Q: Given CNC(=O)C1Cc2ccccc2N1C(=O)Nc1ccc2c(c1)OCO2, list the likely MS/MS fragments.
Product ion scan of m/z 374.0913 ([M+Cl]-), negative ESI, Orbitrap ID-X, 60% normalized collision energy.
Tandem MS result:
Abundant [above 30% of base peak] at m/z 116.050 [C8H6N-]	175.087 [C10H11N2O-].
Less abundant [5-30%] at m/z 118.066 [C8H8N-]	144.045 [C9H6NO-]	157.076 [C10H9N2-].
Low abundance [below 5%] at m/z 58.029 [C2H4NO-]	120.081 [C8H10N-]	173.071 [C10H9N2O-].
